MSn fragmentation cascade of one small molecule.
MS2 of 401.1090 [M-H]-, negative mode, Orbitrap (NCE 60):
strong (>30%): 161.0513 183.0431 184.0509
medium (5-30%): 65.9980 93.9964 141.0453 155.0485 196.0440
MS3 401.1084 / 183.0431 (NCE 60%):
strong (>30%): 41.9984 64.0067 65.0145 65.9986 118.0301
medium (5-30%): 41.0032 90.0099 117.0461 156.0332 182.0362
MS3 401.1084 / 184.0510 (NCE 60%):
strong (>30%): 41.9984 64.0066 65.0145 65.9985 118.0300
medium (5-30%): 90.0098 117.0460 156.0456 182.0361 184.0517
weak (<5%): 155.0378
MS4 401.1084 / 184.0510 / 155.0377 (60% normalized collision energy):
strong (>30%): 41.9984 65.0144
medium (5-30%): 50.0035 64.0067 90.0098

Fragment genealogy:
C19H18FN4O3S-, minus C9H13FNO2S gives C10H5N3O-
C19H18FN4O3S-, minus C9H12FNO2S gives C10H6N3O-, minus HN2 gives C10H5NO-
Composition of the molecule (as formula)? C19H19FN4O3S
Elucidated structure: CNS(=O)(=O)c1cccc(C(C)NC(=O)c2cn[nH]c2-c2ccccc2F)c1
